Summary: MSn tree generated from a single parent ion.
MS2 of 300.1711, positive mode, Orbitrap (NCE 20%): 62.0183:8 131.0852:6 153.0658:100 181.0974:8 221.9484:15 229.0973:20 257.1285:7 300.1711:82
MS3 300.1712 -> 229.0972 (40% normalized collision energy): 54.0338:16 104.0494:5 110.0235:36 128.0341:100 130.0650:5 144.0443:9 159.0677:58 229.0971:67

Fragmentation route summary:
C17H22N3O2+ -(C4H9N)-> C13H13N2O2+
Q: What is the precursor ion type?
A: [M+H]+
Q: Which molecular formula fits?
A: C17H21N3O2
Q: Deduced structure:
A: CCC1CN(c2ccccc2)CCN1C(=O)c1coc(C)n1
